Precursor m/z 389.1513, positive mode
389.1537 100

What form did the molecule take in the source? [M+Na]+. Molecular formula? C18H26N2O4S. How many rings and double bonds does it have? 7. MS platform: Orbitrap ID-X. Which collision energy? NCE 20.
